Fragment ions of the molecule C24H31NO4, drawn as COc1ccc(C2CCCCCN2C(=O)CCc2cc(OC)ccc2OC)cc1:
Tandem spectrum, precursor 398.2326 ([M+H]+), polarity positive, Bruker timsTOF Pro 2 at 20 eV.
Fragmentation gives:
m/z,интенсивность,отнесение
98.097,0.073,C6H12N+
121.065,0.047,C8H9O+
151.076,0.145,C9H11O2+
189.128,0.025,C13H17O+
193.087,0.064,C11H13O3+
206.155,1.000,C13H20NO+
290.177,0.048,C17H24NO3+
398.233,0.698,C24H32NO4+
CCS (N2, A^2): 196.0
